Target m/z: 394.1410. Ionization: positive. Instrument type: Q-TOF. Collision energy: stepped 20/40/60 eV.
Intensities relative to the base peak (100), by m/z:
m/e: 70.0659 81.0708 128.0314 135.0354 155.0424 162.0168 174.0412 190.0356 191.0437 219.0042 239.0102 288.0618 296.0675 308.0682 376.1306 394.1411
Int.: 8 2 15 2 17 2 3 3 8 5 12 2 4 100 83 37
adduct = [M+H]+
neutral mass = 393.1334
precursor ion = C16H23F3N3O3S+
fragments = 376.1306 C16H21F3N3O2S+; 308.0682 C11H13F3N3O2S+; 296.0675 C10H13F3N3O2S+; 70.0659 C4H8N+
neutral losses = H2O (water) to 376.1306
diagnostic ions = 70.0659 = pyrrolinium (proline/pyrrolidine immonium)
formula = C16H22F3N3O3S
rdbe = 6
groups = alcohol; aniline nitrogen; sulfonamide; pyridine; pyrrolidine; trifluoromethyl
name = 1-(2-{[5-(pyrrolidine-1-sulfonyl)-3-(trifluoromethyl)pyridin-2-yl]amino}ethyl)cyclobutan-1-ol
smiles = O=S(=O)(c1cnc(NCCC2(O)CCC2)c(C(F)(F)F)c1)N1CCCC1
